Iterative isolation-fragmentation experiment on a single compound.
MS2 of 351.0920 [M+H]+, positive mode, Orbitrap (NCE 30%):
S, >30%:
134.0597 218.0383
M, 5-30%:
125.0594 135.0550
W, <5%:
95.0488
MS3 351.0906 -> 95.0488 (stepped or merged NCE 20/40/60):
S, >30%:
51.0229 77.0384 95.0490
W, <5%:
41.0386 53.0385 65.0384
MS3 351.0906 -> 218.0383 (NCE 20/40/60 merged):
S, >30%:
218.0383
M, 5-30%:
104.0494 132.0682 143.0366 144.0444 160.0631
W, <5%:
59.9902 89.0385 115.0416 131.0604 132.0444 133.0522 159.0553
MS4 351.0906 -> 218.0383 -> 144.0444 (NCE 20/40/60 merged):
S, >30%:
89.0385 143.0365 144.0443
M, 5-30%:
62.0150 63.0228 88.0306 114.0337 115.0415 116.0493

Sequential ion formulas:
C18H15N4O2S+ -(C12H8N4OS)-> C6H7O+
C18H15N4O2S+ -(C8H7NO)-> C10H8N3OS+
Anyone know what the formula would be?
C18H14N4O2S
SMILES:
COc1ccc(C2Nn3c(nnc3-c3cc4ccccc4o3)S2)cc1
